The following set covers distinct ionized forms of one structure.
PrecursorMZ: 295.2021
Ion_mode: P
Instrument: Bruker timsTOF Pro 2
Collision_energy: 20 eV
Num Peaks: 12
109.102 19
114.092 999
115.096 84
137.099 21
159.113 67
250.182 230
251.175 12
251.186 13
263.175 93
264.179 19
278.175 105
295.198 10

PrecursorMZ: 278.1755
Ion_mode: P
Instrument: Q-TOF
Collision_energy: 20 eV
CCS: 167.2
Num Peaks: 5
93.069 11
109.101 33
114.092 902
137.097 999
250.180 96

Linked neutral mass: 294.1948 from 295.2021 as [M+H]+, 294.1948 from 278.1755 as [M+H-NH3]+
- Elemental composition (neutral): C16H26N2O3
- Product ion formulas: from the [M+H]+ precursor, 278.175 C16H24NO3+; 263.175 C15H23N2O2+; 250.182 C15H24NO2+; 159.113 C7H15N2O2+; 114.092 C6H12NO+
- 2D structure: COCC1(C(N)=O)CCCN1C(=O)C=C1CCC(C)CC1
